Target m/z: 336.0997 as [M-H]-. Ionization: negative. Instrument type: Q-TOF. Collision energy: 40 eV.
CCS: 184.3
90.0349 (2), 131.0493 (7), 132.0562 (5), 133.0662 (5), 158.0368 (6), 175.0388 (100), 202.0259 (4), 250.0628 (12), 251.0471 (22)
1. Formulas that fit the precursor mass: C11H12F5N7 (-1.4 ppm), C9H17FN7O4P (+1.8 ppm), C14H22F2NO2PS (-2.1 ppm), C18H15N3O4 (+2.1 ppm); 69 CHNOPSFCl formulas within 10 ppm
2. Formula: C18H15N3O4
3. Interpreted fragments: 250.0628 C14H8N3O2-, 202.0259 C9H4N3O3-, 158.0368 C8H4N3O-, 133.0662 C9H9O-, 132.0562 C7H6N3-, 131.0493 C9H7O-
4. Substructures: amide; benzene ring
5. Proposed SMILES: C=CCOc1ccc(C(=O)Nc2cccc(-c3noc(=O)[nH]3)c2)cc1
